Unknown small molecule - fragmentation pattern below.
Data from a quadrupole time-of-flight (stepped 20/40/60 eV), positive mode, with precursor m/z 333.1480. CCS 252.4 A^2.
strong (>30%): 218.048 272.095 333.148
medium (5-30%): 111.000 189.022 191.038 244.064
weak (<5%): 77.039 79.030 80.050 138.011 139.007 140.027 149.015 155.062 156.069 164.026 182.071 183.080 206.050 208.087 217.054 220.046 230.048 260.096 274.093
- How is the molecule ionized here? [M+H]+
- Fragmentation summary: 272.095 C15H15ClN3+; 244.064 C13H11ClN3+; 218.048 C11H9ClN3+; 191.038 C10H8ClN2+; 189.022 C10H6ClN2+; 111.000 C6H4Cl+
- Formula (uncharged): C17H21ClN4O
- Top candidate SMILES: C1(NCCO)CCN(c2ccc(-c3ccccc3Cl)nn2)CC1
